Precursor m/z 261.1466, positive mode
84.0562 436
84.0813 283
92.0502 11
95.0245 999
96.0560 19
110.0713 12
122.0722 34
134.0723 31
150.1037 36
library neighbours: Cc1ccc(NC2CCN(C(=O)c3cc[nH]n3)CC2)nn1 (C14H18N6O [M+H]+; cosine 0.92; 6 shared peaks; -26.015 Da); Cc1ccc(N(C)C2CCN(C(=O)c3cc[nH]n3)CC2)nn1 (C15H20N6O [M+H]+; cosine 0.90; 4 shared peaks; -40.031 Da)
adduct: [M+H]+
candidate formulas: C12H16N6O (+2.9 ppm), C10H21N4O2P (-3.4 ppm), C11H21ClN4O (-4.1 ppm); 13 CHNOPSFCl formulas within 10 ppm
formula: C12H16N6O
fragments: 150.1037 C8H12N3+, 122.0722 C6H8N3+, 95.0245 C4H3N2O+, 84.0813 C5H10N+, 84.0562 C3H6N3+
rdbe: 8
smiles: Cc1nc(C2CCCCN2C(=O)c2cn[nH]c2)n[nH]1
instrument: Bruker timsTOF Pro 2
collision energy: 60 eV
ccs: 159.7
